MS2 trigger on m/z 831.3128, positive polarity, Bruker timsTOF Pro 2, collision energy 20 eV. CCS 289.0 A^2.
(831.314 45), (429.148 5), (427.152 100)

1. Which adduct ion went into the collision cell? [2M+Na]+
2. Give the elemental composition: C20H25ClN4O3
3. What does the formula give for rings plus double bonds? 10
